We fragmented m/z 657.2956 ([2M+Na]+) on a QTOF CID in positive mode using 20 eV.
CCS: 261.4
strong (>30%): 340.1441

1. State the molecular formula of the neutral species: C17H20FN3O2
2. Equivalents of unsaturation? 9
